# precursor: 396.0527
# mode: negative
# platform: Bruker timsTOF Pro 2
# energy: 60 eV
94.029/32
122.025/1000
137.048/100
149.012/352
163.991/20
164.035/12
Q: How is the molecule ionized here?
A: [M-H]-
Q: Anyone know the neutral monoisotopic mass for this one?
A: 397.0596
Q: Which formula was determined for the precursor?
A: C17H16Cl2N3O4-
Q: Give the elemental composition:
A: C17H17Cl2N3O4
Q: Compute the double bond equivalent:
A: 10
Q: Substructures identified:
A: amide; methoxy; aniline nitrogen; benzene ring; aryl chloride
Q: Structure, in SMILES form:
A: c1(C(N)=O)cc(NCC(=O)Nc2cc(OC)ccc2OC)c(Cl)cc1Cl
Q: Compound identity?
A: 2,4-dichloro-5-({[(2,5-dimethoxyphenyl)carbamoyl]methyl}amino)benzamide
